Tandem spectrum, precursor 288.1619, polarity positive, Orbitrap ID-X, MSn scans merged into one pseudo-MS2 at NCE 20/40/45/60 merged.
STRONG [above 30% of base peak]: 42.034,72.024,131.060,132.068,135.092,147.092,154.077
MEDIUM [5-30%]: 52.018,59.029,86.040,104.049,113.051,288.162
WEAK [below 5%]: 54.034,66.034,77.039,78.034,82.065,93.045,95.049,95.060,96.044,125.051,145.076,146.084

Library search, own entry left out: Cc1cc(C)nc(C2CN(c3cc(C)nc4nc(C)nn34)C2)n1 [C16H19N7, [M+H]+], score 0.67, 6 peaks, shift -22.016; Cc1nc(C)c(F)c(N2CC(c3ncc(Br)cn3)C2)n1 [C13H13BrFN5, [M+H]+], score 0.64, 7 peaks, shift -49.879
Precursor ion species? [M+H]+
Best-fit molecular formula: C15H18FN5
Determine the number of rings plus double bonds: 9
Structure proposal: Cc1cc(C)nc(C2CN(c3nc(C)nc(C)c3F)C2)n1
